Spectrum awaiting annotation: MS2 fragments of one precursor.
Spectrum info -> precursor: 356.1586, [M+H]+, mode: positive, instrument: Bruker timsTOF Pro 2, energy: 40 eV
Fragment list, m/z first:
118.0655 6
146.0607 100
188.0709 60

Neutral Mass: 355.1508
Precursor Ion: C17H21F3N3O2+
Formula: C17H20F3N3O2
Rdbe: 8
Groups: amide, primary amine, benzene ring, piperidine, trifluoromethyl
Smiles: CC(=O)N1CCc2cc(C(=O)N3CC(N)CCC3C(F)(F)F)ccc21
